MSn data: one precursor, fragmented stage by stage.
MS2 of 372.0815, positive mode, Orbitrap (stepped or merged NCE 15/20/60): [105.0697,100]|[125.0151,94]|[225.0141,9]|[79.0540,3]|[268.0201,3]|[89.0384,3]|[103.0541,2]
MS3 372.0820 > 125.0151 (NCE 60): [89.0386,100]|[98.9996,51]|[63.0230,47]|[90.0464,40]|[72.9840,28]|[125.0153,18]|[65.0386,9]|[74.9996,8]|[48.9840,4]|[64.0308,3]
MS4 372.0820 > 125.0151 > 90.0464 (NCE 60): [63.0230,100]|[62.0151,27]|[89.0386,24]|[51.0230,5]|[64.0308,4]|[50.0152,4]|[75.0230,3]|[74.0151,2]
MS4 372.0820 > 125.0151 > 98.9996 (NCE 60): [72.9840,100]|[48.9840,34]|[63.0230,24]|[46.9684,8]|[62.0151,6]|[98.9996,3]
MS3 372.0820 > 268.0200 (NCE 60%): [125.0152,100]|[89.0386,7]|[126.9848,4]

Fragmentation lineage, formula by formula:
C20H19ClNO2S+ -(C13H13NO2S)-> C7H6Cl+ -(Cl)-> C7H6+
C20H19ClNO2S+ -(C13H13NO2S)-> C7H6Cl+ -(C2H2)-> C5H4Cl+
C20H19ClNO2S+ -(C8H8)-> C12H11ClNO2S+
{"adduct": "[M+H]+", "formula": "C20H18ClNO2S", "smiles": "CC(NC(=O)c1sccc1OCc1ccc(Cl)cc1)c1ccccc1"}
